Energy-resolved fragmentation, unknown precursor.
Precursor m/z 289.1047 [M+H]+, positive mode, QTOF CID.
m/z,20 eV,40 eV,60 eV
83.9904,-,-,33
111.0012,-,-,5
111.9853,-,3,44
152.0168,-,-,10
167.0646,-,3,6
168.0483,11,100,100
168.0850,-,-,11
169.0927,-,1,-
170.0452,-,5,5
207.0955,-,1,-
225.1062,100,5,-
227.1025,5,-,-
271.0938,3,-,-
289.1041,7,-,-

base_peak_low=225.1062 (C11H17N2OS+); base_peak_high=168.0483 (C8H10NOS+)
What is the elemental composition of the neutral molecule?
C12H20N2O2S2
SMILES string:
CC(CNC(=O)c1csc(C(C)(C)C)n1)S(C)=O
